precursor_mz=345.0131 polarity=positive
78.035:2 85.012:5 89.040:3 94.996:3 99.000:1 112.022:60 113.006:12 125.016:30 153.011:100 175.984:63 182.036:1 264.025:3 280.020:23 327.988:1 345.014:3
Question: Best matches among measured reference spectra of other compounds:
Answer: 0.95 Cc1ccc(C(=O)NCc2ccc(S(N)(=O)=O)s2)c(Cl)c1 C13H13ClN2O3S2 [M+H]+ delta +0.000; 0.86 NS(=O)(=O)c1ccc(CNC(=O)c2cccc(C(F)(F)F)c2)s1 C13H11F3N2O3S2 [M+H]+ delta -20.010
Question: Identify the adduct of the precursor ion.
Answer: [M+H]+
Question: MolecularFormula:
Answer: C13H13ClN2O3S2
Question: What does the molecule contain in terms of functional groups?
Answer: amide; sulfonamide; benzene ring; thiophene; aryl chloride
Question: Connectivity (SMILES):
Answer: Cc1c(Cl)cccc1C(=O)NCc1ccc(S(N)(=O)=O)s1
Question: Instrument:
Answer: Bruker timsTOF Pro 2
Question: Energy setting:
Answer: 20/40/60 eV combined
Question: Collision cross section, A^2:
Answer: 183.1
